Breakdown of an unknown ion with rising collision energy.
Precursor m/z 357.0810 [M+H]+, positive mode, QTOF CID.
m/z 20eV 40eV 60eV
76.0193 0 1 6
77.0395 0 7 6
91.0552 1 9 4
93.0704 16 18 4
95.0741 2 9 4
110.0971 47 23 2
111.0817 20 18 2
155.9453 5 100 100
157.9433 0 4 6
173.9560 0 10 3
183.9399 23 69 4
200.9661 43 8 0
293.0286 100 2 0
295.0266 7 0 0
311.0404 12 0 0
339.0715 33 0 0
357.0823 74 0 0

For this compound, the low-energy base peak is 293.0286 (C13H14BrN2O+) and the high-energy base peak is 155.9453 (C5H3BrN+).
Exercise: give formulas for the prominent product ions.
339.0715 C15H20BrN2O2+; 311.0404 C13H16BrN2O2+; 293.0286 C13H14BrN2O+; 200.9661 C6H6BrN2O+; 183.9399 C6H3BrNO+; 155.9453 C5H3BrN+; 111.0817 C7H11O+; 110.0971 C7H12N+
Which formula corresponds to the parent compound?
C15H21BrN2O3
Compound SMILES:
CCOC1CC(CO)(NC(=O)c2ccc(Br)cn2)C1(C)C
